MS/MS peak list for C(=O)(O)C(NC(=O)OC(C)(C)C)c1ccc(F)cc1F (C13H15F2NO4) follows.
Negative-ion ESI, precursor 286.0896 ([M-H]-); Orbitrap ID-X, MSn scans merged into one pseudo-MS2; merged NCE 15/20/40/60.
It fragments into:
INTERMEDIATE: 242.099 [C12H14F2NO2-], 148.020 [C8H3FNO-], 57.034 [C3H5O-]
DOMINANT: 93.015 [C6H2F-], 168.026, 113.021 [C6H3F2-], 73.008 [C6H-], 128.014
